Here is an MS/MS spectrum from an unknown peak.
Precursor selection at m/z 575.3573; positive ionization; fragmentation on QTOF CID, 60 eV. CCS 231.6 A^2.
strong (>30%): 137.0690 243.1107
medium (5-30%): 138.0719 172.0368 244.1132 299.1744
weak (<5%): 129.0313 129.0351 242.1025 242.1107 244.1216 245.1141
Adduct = [2M+Na]+
Formula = C16H24N2O2
Groups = urea; benzene ring
Smiles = C(C=C)N(C)C(=O)NCc1ccccc1OC(C)(C)C
